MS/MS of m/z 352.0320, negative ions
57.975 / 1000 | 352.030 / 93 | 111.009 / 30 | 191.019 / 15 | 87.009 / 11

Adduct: [M-H]-
Neutral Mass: 353.0392
Formula: C15H15NO5S2
Rdbe: 9
Smiles: CCOC(=O)COc1ccc(C=C2SC(=S)NC2=O)cc1OC
Name: IMR-1
Instrument: Orbitrap ID-X, MSn scans merged into one pseudo-MS2
Collision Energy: stepped or merged NCE 15/20/40/60
